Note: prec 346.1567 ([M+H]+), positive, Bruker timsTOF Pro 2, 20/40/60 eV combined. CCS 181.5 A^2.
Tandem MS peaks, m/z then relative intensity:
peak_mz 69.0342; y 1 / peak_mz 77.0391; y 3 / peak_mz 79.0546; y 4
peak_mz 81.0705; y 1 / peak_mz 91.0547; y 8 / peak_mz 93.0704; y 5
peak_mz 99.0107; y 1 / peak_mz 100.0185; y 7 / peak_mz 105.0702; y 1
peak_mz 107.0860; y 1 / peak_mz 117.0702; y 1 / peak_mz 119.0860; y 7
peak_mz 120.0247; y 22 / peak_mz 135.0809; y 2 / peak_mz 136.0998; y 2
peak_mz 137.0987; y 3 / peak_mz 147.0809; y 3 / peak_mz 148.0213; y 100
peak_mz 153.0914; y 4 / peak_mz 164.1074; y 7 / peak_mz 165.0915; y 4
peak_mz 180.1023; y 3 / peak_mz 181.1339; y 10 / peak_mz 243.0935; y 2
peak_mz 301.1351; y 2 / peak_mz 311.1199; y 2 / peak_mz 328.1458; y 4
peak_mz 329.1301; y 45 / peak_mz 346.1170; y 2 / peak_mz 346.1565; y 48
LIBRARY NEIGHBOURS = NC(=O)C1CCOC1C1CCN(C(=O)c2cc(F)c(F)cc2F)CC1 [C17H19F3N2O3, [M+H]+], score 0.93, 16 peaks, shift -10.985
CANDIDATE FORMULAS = C18H20FN3O3 (+1.6 ppm), C10H19N9O5 (-4.3 ppm), C13H26F2NO5P (-6.5 ppm), C11H25F2N5OS2 (+7.4 ppm); 59 CHNOPSFCl formulas within 10 ppm
FORMULA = C18H20FN3O3
NEUTRAL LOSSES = H3N (ammonia) to 329.1301
SMILES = N#Cc1cc(C(=O)N2CCC(C3OCCC3C(N)=O)CC2)ccc1F
